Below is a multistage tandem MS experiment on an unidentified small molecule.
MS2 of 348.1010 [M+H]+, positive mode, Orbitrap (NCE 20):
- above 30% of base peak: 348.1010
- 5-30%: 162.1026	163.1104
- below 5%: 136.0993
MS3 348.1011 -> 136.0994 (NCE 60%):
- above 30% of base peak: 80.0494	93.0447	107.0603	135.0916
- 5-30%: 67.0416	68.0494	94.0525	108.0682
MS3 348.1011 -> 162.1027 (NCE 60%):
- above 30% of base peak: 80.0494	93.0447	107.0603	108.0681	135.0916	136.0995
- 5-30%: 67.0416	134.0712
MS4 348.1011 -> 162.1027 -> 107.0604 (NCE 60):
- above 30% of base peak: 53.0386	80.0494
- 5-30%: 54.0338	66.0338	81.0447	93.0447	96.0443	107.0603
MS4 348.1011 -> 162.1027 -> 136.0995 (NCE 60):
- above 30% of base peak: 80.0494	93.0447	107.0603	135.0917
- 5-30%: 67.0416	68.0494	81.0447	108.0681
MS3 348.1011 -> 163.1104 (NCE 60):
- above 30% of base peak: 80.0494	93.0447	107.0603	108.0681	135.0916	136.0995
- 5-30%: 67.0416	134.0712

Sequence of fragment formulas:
C16H18N3O4S+ -(C8H6NO4S)-> C8H12N2+
C16H18N3O4S+ -(C7H6O4S)-> C9H12N3+ -(C3H5N)-> C6H7N2+
C16H18N3O4S+ -(C7H6O4S)-> C9H12N3+ -(CN)-> C8H12N2+
C16H18N3O4S+ -(C7H5O4S)-> C9H13N3+
Formula	C16H17N3O4S
Smiles	O=S(=O)(Nc1ccc(N2CCCC2)nc1)c1cccc2c1OCO2
